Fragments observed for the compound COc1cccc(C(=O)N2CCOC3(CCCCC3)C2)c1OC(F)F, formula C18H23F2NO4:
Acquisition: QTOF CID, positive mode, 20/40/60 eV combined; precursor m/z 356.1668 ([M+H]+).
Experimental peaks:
M/Z | 336.1622 | 356.1674 | 186.1299 | 151.0399 | 201.0370 | 242.0836 | 95.0862 | 166.1238
Relative | 100 | 65 | 42 | 29 | 19 | 18 | 18 | 6
Ion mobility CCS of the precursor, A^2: 177.3
